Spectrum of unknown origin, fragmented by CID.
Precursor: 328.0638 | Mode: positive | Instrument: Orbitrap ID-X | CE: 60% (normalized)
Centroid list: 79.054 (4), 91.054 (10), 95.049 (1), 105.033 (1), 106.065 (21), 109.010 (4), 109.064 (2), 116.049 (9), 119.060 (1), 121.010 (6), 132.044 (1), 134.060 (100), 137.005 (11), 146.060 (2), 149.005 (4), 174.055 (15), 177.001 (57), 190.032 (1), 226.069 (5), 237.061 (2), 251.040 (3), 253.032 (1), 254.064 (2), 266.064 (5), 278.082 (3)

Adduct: [M+H]+
Formula: C17H13NO4S
Rdbe: 12
Name: 2-[(1,2-Dihydro-4-hydroxy-1-methyl-2-oxo-3-quinolinyl)thio]benzoic acid
Smiles: Cn1c(=O)c(Sc2ccccc2C(=O)O)c(O)c2ccccc21
